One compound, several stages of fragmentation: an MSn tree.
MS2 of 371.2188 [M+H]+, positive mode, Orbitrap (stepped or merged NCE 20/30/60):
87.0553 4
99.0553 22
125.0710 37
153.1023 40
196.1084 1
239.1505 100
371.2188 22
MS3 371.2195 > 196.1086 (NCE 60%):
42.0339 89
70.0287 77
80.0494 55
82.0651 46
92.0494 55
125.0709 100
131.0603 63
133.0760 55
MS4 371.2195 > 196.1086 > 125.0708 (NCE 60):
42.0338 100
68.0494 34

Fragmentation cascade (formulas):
C19H27N6O2+ -(C10H13N3)-> C9H14N3O2+ -(C3H5NO)-> C6H9N2O+
FORMULA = C19H26N6O2
NAME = N-[2-(2-methyl-1H-1,3-benzodiazol-1-yl)ethyl]-4-(2-oxoimidazolidin-1-yl)piperidine-1-carboxamide
SMILES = Cc1nc2ccccc2n1CCNC(=O)N1CCC(N2CCNC2=O)CC1
